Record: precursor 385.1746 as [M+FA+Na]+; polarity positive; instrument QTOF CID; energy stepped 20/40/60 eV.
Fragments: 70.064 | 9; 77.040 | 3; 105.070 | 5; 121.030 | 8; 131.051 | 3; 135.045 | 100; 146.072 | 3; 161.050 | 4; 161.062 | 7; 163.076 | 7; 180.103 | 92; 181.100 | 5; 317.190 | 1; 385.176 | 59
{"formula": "C18H24N2O3", "smiles": "CC1(C)C2CN(C(=O)NCCC3COc4ccccc4O3)CC21"}
